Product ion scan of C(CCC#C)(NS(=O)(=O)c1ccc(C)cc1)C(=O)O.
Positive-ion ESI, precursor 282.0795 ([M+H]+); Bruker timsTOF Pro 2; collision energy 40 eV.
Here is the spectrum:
# intense (>30%)
80.050 [C5H6N+] 82.065 [C5H8N+] 91.054 [C7H7+]
# moderate (5-30%)
139.023 [C7H7OS+]
# faint (<5%)
127.065 [C6H9NO2+] 155.018 [C7H7O2S+]
